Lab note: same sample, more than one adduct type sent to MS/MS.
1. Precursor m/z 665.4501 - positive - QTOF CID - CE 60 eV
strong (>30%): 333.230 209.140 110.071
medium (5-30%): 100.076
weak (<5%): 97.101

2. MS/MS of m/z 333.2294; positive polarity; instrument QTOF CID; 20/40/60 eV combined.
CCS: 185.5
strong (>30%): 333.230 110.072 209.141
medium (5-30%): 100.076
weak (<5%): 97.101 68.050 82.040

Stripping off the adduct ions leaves 332.2214 from 665.4501 as [2M+H]+; 332.2221 from 333.2294 as [M+H]+.
formula: C18H28N4O2
fragments: from the [M+H]+ precursor, 209.141 C10H17N4O+, 110.072 C5H8N3+, 100.076 C5H10NO+, 97.101 C7H13+
smiles: COC1CC(c2nnc3n2CCC3)N(C(=O)C2CCCCCC2)C1
